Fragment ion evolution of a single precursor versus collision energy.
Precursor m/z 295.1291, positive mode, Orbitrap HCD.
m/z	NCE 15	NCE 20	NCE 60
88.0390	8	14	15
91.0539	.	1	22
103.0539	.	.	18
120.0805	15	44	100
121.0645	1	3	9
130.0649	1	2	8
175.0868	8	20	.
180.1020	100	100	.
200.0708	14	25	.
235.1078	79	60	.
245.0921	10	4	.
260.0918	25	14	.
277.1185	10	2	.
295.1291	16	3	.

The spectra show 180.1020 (C10H14NO2+) as the strongest signal at low energy, with 120.0805 (C8H10N+) taking its place at high energy.
Identify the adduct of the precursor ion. [M+H]+. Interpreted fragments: 277.1185 C14H17N2O4+, 260.0918 C14H14NO4+, 235.1078 C12H15N2O3+, 200.0708 C12H10NO2+, 180.1020 C10H14NO2+, 175.0868 C10H11N2O+, 120.0805 C8H10N+, 103.0539 C8H7+. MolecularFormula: C14H18N2O5. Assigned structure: COC(=O)C(Cc1ccccc1)NC(=O)C(N)CC(=O)O. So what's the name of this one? aspartame.
